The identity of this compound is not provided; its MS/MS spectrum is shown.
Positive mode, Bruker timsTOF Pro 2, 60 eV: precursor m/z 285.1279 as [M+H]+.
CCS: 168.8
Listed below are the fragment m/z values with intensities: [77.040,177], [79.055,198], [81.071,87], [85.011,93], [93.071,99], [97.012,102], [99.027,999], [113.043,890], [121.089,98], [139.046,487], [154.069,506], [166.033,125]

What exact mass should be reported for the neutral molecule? 284.1195
Give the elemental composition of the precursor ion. C13H21N2O3S+
Main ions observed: 166.033 C8H8NOS+, 154.069 C8H12NS+, 139.046 C7H9NS+
Assignment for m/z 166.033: C8H8NOS+
Name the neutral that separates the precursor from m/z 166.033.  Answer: C5H13NO2
Composition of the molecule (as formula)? C13H20N2O3S
Which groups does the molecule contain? ester; amide; thiazole
Predicted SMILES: CCOC(=O)CNC(=O)Cc1nc(C(C)C)c(C)s1
